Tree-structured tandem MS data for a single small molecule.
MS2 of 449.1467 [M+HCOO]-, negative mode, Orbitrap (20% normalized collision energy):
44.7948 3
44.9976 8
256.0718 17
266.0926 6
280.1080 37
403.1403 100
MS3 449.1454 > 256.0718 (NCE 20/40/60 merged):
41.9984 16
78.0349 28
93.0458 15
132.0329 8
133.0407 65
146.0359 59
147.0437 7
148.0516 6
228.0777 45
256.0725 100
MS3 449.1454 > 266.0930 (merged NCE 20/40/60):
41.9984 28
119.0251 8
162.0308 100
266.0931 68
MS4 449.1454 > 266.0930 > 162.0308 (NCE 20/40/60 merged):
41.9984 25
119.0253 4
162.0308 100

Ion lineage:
C23H21N4O6- -(C8H9NO4)-> C15H12N3O2- -(C8H8)-> C7H4N3O2-
Identify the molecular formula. C22H20N4O4
Assigned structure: O=C(Cn1c(=O)n(CCc2ccccc2)c(=O)c2ncccc21)NCc1ccco1
